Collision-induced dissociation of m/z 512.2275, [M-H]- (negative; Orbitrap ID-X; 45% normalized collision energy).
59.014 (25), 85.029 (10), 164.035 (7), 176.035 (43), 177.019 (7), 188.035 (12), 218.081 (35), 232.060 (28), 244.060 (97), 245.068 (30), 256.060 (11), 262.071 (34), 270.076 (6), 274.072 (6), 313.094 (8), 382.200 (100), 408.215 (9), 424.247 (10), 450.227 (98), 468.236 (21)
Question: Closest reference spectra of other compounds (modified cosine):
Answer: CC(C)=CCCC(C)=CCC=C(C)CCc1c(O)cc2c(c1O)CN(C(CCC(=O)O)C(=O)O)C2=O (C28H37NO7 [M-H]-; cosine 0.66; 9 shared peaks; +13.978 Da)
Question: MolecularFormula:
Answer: C28H35NO8
Question: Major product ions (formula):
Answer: 468.236 C27H34NO6-; 450.227 C27H32NO5-; 382.200 C23H28NO4-; 262.071 C13H12NO5-; 244.060 C13H10NO4-; 232.060 C12H10NO4-; 218.081 C12H12NO3-; 59.014 C2H3O2-
Question: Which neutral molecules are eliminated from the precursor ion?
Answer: CO2 (carbon dioxide) to 468.236
Question: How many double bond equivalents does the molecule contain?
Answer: 12
Question: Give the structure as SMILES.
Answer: CC(C)=CCCC1(C)Oc2cc3c(c4c2C2C(O4)C(C)(O)CCC21)CN(C(CCC(=O)O)C(=O)O)C3=O
